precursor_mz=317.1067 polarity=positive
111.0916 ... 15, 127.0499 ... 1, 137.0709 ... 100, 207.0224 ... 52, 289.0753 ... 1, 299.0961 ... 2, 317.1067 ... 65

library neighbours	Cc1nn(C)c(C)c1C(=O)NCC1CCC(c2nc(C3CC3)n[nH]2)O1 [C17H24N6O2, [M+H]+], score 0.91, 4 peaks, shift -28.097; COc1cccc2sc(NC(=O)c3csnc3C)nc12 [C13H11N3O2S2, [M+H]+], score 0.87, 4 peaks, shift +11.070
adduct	[M+H]+
formula	C15H16N4O2S
smiles	O(C)c1ccc2nc(NC(=O)c3cc(C)nn3CC)sc2c1
name	1-ethyl-N-(6-methoxy-1,3-benzothiazol-2-yl)-3-methyl-1H-pyrazole-5-carboxamide
instrument	Orbitrap ID-X
collision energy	NCE 20%
